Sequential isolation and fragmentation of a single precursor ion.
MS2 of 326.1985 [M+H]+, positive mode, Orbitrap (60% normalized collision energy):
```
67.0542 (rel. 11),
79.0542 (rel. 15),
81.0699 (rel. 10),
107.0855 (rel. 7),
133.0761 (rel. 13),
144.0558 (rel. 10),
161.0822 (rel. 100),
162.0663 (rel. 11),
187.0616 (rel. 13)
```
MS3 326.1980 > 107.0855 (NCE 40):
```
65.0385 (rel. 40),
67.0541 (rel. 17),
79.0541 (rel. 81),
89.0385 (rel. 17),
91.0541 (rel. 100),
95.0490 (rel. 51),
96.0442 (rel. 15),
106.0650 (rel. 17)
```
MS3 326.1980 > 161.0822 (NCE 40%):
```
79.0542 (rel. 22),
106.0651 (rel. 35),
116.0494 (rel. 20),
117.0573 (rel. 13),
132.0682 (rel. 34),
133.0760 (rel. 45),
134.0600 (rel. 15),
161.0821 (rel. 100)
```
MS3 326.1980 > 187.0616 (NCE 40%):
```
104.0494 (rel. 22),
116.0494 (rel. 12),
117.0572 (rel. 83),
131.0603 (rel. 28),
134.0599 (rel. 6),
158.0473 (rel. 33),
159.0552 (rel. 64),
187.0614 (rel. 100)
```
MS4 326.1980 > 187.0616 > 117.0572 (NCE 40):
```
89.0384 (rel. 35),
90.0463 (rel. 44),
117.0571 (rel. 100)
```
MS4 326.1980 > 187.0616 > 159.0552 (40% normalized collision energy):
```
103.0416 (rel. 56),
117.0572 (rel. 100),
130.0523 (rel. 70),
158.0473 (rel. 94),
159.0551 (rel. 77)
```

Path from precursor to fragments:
C18H24N5O+ -(C10H13N5O)-> C8H11+
C18H24N5O+ -(C10H15NO)-> C8H9N4+
C18H24N5O+ -(C9H17N)-> C9H7N4O+ -(CN3O)-> C8H7N+
C18H24N5O+ -(C9H17N)-> C9H7N4O+ -(N2)-> C9H7N2O+
What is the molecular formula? C18H23N5O. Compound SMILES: O=C(CC1CNC2CCCCC12)Nc1cncc(-c2ccn[nH]2)c1.
